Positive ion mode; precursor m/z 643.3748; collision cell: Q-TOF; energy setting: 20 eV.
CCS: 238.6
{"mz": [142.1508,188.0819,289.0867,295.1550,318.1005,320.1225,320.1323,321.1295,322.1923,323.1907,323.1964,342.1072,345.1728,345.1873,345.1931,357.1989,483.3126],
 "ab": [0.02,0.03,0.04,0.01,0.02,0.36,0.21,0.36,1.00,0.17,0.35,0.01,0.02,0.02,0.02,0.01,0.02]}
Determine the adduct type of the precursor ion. [2M+H]+
Molecular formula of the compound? C20H23N3O
Major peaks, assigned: 322.1923 C20H24N3O+
Double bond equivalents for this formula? 11
Resolved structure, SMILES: CN(C(=O)c1cccc2nccnc12)C1C2CC3CC(C2)CC1C3
